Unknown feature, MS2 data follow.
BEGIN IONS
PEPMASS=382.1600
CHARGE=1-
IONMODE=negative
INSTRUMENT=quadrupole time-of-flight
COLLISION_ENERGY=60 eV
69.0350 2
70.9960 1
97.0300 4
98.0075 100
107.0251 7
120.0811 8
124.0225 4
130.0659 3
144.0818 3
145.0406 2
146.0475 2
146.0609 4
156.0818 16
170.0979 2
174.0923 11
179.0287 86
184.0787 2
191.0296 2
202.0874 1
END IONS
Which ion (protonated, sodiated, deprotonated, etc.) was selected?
[M-H]-
Monoisotopic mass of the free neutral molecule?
383.1667
What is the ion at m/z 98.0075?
C4H4NS-
Interpret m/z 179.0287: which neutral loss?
C13H17NO
Neutral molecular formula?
C21H25N3O2S
Present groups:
amide; lactam; benzene ring; thiazole
Best-matching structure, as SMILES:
Cc1csc(C2(NC(=O)C3CC(=O)N(c4cccc(C)c4C)C3)CCC2)n1
